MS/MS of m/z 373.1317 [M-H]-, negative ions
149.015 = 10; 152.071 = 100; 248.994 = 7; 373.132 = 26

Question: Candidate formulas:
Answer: C18H19FN4O4 (-0.2 ppm), C17H27Cl2F3O (-0.3 ppm), C20H23ClN2O3 (-2.0 ppm), C11H16F6N8 (-3.3 ppm), C13H28ClFN4OS2 (+3.4 ppm); 54 CHNOPSFCl formulas within 5 ppm
Question: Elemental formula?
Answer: C20H23ClN2O3
Question: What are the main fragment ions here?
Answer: 152.071 C8H10NO2-
Question: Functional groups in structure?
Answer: amide; imide; benzene ring; aryl chloride
Question: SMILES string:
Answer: CC(C(=O)NC1CCc2cc(Cl)ccc21)N1C(=O)C2CCCCC2C1=O
Question: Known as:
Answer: N-(5-chloro-2,3-dihydro-1H-inden-1-yl)-2-(1,3-dioxo-octahydro-1H-isoindol-2-yl)propanamide
Question: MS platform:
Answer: Orbitrap ID-X
Question: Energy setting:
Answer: NCE 30
